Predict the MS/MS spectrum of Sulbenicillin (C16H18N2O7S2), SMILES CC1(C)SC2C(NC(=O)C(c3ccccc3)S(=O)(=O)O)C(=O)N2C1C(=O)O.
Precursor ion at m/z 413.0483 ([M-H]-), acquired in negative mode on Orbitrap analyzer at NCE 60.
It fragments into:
79.9569=345 O3S- | 80.9647=999 HO3S- | 116.0501=88 C8H6N- | 119.0496=28 C8H7O- | 146.0607=48 C9H8NO-
